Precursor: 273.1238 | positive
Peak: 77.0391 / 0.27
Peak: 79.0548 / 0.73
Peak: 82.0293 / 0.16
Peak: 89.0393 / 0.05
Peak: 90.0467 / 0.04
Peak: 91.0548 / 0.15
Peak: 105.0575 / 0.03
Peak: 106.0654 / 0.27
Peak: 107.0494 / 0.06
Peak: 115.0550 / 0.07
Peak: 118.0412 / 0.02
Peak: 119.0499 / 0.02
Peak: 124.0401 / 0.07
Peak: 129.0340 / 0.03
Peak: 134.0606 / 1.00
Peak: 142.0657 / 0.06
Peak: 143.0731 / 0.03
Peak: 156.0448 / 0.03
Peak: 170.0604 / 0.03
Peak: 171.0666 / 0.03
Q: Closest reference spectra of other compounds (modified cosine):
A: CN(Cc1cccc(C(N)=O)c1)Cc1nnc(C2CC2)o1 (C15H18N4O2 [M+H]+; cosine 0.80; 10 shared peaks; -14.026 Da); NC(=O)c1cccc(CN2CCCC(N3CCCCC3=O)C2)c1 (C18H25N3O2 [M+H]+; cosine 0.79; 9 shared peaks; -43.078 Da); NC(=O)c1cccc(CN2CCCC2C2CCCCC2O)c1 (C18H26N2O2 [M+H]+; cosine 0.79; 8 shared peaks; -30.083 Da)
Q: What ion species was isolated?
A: [M+H-CH3OH]+
Q: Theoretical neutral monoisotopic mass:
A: 304.1423
Q: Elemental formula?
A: C16H20N2O4
Q: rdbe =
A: 8
Q: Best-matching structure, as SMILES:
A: COC(OC)c1ccc(CNC(=O)c2nc(C)oc2C)cc1
Q: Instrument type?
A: Bruker timsTOF Pro 2
Q: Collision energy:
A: 60 eV
Q: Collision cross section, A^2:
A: 170.1
